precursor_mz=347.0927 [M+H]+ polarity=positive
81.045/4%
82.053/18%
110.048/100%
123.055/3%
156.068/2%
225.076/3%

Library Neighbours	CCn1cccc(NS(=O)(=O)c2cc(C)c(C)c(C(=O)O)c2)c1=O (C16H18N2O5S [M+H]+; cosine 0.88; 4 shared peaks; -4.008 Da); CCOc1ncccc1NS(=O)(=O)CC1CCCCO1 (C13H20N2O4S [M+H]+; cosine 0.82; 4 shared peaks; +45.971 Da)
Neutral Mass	346.0848
Candidate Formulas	C14H11F5N4O (+0.4 ppm), C14H14N6O3S (+1.8 ppm), C21H14O5 (+3.8 ppm), C10H16ClN8O2P (+9.2 ppm); 107 CHNOPSFCl formulas within 10 ppm
Formula	C14H14N6O3S
Fragments	123.055 C6H7N2O+; 82.053 C4H6N2+; 81.045 C4H5N2+
Groups	sulfonamide, benzene ring, pyridine
Smiles	c1c(-n2cnnn2)cccc1S(=O)(=O)Nc1cccnc1OCC
Instrument	Bruker timsTOF Pro 2
Collision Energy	stepped 20/40/60 eV
Ccs	172.9
